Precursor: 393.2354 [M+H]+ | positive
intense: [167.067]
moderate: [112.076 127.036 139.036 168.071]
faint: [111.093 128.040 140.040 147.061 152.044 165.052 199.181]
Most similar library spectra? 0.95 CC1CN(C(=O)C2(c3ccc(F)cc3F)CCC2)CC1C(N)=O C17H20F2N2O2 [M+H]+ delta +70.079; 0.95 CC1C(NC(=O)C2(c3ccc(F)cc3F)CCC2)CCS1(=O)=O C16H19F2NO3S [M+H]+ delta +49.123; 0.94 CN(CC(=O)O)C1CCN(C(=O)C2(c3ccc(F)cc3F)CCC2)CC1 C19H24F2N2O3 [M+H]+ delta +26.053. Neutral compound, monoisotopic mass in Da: 392.2275. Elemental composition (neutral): C22H30F2N2O2. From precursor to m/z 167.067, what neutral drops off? C12H22N2O2. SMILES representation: CC(C)C(C)NC(=O)C1CCN(C(=O)C2(c3ccc(F)cc3F)CCC2)CC1. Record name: 1-[1-(2,4-difluorophenyl)cyclobutanecarbonyl]-N-(3-methylbutan-2-yl)piperidine-4-carboxamide. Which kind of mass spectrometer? Bruker timsTOF Pro 2. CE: 40 eV. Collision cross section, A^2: 195.2.
